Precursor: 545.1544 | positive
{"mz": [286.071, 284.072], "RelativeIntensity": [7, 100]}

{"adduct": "[2M+Na]+", "formula": "C14H15NO2S", "precursor_ion": "C28H30N2NaO4S2+", "rdbe": "8", "instrument": "Bruker timsTOF Pro 2", "collision_energy": "20 eV", "ccs": "237.4"}
